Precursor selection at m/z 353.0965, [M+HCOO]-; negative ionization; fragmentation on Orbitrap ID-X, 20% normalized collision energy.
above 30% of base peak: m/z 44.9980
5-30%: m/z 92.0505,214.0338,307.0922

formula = C18H16N2OS
rdbe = 12
groups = urea, benzene ring, thiophene
smiles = O=C(NCc1ccccc1-c1ccsc1)Nc1ccccc1
